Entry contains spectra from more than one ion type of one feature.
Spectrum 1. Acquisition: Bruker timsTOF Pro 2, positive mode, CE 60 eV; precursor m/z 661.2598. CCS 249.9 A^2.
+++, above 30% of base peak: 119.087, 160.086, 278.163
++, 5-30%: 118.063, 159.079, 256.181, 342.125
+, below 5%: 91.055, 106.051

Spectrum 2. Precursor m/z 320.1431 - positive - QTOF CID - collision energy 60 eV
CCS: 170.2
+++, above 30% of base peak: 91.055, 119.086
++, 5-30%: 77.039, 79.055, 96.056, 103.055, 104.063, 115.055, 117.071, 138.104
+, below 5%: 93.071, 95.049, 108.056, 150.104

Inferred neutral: 319.1353 from 661.2598 as [2M+Na]+; 319.1358 from 320.1431 as [M+H]+
Formula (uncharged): C16H21N3O2S
Which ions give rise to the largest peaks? from the [2M+Na]+ precursor, 342.125 C16H21N3NaO2S+; 119.087 C9H11+
Structure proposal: Cc1ccc(CS(=O)(=O)c2nnc3n2CCCCC3)cc1C
